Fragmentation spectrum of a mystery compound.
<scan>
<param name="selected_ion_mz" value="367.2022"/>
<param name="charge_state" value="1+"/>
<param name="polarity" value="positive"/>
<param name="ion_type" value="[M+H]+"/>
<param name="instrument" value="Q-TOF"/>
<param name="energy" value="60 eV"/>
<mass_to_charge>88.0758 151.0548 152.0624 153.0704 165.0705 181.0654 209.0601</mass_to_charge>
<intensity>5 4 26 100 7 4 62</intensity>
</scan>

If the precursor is [M+H]+, then M = 367.2022 - 1.0073 = 366.1949 Da.
Got 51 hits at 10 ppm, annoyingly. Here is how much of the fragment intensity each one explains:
C15H26N8OS -0.3 ppm, 63%
C22H26N2O3 +1.6 ppm, 100%
C16H27N6O2P +4.4 ppm, 63%
C20H23FN6 -5.2 ppm, 66%
Evidence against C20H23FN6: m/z 209.0601 is matched only by C14H9O2+ from C22H26N2O3.
The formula C22H26N2O3 best accounts for the observed fragments, at +1.6 ppm and RDBE 11.
The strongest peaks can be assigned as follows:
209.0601 C14H9O2+, loss of C8H18N2O
181.0654 C13H9O+, loss of C9H18N2O2
165.0705 C13H9+, loss of C9H18N2O3
153.0704 C12H9+, loss of C10H18N2O3
152.0624 C12H8+, loss of C10H19N2O3
151.0548 C12H7+, loss of C10H20N2O3
88.0758 C4H10NO+, loss of C18H17NO2
Structural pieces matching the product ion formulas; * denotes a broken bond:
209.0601 *C(=O)c1oc2c(ccc3ccccc32)c1C
181.0654 *c1oc2c(ccc3ccccc32)c1C
88.0758 *N1CCOCC1
Conclusion: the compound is Cc1c(C(=O)NCC(C)(C)N2CCOCC2)oc2c1ccc1ccccc12, formula C22H26N2O3.
